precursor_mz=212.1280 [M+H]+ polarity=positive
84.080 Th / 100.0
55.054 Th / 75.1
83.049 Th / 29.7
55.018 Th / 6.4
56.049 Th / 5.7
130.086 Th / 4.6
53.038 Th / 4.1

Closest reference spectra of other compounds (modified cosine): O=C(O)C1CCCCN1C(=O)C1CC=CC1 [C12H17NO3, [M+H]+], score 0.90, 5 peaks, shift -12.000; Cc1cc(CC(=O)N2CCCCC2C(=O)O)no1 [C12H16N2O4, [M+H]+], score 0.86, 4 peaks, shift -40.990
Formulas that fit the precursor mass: C9H19F2NS (+0.5 ppm), C11H17NO3 (-0.6 ppm), C6H18ClN5O (+3.5 ppm), C5H18N5O2P (+4.3 ppm)
Which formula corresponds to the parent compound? C11H17NO3
Product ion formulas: 84.080 C5H10N+; 83.049 C5H7O+; 56.049 C3H6N+; 55.054 C4H7+; 55.018 C3H3O+
Can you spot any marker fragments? 84.080 = tetrahydropyridinium (piperidine type)
Annotation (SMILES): CC1CC1C(=O)N1CCCCC1C(=O)O
MS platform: Orbitrap ID-X
Energy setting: NCE 60%
